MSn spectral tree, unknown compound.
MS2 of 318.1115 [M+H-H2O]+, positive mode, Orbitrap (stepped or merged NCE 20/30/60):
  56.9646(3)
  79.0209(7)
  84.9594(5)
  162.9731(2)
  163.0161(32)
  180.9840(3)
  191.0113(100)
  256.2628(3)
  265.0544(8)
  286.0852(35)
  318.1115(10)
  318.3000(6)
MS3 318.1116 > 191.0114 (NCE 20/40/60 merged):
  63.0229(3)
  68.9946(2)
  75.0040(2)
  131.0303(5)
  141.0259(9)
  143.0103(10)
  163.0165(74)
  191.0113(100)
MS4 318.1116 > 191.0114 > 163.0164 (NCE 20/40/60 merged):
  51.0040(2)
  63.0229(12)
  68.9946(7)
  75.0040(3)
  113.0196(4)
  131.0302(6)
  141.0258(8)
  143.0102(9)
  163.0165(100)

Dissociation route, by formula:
C15H16F4NO2+ -(C7H13NO)-> C8H3F4O+ -(CO)-> C7H3F4+
1. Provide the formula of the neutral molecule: C15H17F4NO3
2. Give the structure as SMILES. COCC1(O)CCN(C(=O)c2cc(C(F)(F)F)ccc2F)CC1
